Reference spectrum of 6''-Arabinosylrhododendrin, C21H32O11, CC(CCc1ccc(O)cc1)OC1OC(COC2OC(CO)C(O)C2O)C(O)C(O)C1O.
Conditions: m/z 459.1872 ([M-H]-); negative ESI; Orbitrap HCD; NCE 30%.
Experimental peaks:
TALL:
327.143
MEDIUM:
165.092 [C10H13O2-]	101.025 [C4H5O3-]	71.014 [C3H3O2-]	113.025 [C5H5O3-]
SHORT:
459.185	59.014 [C2H3O2-]	161.046 [C6H9O5-]
